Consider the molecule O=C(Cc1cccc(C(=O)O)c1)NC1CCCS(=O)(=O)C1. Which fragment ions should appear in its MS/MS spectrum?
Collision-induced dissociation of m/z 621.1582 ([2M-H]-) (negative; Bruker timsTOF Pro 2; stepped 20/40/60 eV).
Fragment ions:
+++ [30-100%]: 310.0761 | ++ [5-30%]: 135.0453 / 178.0515 / 621.1586 | + [0-5%]: 134.0611
